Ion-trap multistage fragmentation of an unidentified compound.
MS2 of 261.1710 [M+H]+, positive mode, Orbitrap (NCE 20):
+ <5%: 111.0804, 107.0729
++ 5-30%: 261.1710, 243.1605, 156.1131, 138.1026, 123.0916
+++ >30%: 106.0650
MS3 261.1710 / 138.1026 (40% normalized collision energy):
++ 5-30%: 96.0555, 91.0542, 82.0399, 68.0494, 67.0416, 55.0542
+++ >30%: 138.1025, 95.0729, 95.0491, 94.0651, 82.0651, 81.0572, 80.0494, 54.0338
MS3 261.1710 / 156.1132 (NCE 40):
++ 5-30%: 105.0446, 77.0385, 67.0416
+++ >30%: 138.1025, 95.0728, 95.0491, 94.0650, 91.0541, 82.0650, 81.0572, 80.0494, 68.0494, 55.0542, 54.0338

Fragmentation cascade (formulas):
C14H21N4O+, minus C7H9NO gives C7H12N3+
C14H21N4O+, minus C7H7N gives C7H14N3O+
Give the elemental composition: C14H20N4O
Please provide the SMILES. C(c1cn(C(C)c2ccccn2)nn1)C(O)C(C)C
